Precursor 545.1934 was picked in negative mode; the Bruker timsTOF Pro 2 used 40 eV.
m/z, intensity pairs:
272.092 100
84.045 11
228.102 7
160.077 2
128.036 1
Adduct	[2M-H]-
Neutral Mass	273.1001
Formula	C15H15NO4
Fragments	272.092 C15H14NO4-; 228.102 C14H14NO2-; 84.045 C4H6NO-
Groups	carboxylic acid; amide; benzene ring; furan
Smiles	o1c(CNC(=O)C2CC2C(=O)O)c(C)c2ccccc12
Name	2-{[(3-methyl-1-benzofuran-2-yl)methyl]carbamoyl}cyclopropane-1-carboxylic acid
